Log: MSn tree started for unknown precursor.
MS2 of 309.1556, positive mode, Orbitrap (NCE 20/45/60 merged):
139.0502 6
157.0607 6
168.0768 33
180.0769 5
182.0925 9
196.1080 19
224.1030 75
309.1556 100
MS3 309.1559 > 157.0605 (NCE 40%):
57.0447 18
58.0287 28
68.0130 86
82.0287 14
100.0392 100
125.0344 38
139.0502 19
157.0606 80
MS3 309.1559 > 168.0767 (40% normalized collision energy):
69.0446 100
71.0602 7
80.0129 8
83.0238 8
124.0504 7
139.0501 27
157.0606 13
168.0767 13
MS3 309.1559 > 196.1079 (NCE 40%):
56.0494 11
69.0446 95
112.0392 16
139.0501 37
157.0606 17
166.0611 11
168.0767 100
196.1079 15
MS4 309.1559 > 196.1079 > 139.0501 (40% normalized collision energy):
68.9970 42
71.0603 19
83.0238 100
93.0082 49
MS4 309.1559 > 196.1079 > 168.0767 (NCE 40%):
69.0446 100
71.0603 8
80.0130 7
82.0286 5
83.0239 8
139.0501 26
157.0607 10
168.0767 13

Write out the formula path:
C14H21N4O4+ -(C7H11NO2)-> C7H10N3O2+
C14H21N4O4+ -(C5H7NO2)-> C9H14N3O2+ -(C3H7N)-> C6H7N2O2+
C14H21N4O4+ -(C5H7NO2)-> C9H14N3O2+ -(C2H4)-> C7H10N3O2+
Q: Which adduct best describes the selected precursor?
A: [M+H]+
Q: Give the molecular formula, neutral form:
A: C14H20N4O4
Q: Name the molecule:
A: N-cyclopropyl-4-(4,6-dimethoxypyrimidin-2-yl)morpholine-2-carboxamide
Q: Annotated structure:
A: COc1cc(OC)nc(N2CCOC(C(=O)NC3CC3)C2)n1
